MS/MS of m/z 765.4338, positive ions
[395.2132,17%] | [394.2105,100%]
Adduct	[2M+Na]+
Formula	C21H29N3O3
Fragments	394.2105 C21H29N3NaO3+
Instrument	Bruker timsTOF Pro 2
Collision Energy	20 eV
Ccs	284.3
